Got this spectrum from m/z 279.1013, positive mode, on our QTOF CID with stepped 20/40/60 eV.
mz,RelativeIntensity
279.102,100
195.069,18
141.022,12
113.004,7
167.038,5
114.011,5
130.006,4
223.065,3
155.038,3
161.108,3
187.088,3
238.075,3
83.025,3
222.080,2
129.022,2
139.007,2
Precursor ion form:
[M+H]+
What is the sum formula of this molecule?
C13H15ClN4O
Resolved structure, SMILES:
Cc1noc(C2CCCN(c3ccncc3Cl)C2)n1
